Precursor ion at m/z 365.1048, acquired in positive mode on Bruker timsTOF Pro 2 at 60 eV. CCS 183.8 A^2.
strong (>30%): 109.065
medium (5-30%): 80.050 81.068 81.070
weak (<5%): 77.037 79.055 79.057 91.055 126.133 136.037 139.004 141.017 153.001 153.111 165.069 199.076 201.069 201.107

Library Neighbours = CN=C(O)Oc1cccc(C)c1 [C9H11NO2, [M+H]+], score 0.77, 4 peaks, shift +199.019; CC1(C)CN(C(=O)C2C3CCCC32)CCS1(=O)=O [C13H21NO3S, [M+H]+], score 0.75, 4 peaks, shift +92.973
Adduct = [M+Na]+
Formula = C17H18N4O2S
Fragments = 109.065 C7H9O+, 91.055 C7H7+, 81.070 C6H9+, 80.050 C5H6N+, 79.055 C6H7+
Rdbe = 11
Smiles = Cc1ccc(C(C)NC(=O)NCc2nnc(-c3ccccc3)s2)o1
